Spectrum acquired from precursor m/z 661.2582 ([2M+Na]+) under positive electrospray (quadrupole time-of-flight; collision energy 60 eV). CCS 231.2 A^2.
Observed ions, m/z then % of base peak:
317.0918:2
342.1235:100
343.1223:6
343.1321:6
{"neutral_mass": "319.1344", "formula": "C13H19F2N3O4"}
